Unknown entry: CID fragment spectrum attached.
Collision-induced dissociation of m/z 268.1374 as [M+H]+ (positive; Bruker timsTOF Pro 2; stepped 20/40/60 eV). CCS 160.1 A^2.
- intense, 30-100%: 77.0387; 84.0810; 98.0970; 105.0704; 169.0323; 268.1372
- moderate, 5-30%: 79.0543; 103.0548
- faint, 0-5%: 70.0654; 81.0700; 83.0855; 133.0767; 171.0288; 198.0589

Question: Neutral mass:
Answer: 267.1293
Question: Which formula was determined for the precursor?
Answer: C14H22NO2S+
Question: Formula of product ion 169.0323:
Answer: C8H9O2S+
Question: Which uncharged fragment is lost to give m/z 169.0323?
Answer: C6H13N
Question: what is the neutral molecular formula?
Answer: C14H21NO2S
Question: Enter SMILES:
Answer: Cc1ccc(S(=O)(=O)N2CCCC(C)C2)cc1C
Question: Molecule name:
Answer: 1-(3,4-dimethylbenzenesulfonyl)-3-methylpiperidine
